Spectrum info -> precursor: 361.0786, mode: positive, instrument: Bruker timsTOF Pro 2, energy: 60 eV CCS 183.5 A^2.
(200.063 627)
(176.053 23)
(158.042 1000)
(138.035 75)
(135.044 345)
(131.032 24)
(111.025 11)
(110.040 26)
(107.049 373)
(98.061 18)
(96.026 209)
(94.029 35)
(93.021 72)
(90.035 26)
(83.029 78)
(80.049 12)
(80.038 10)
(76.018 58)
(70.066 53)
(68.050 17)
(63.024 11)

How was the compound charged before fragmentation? [M+H]+
neutral_monoisotopic_mass: 360.0704
Formula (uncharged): C13H14F2N4O4S
Fragment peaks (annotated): 200.063 C8H8F2N3O+, 158.042 C7H6F2NO+, 138.035 C7H5FNO+
Annotated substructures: sulfonamide; pyridine
Structure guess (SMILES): CN1CCC(c2nc(-c3ccc(OCC(F)F)cn3)no2)S1(=O)=O
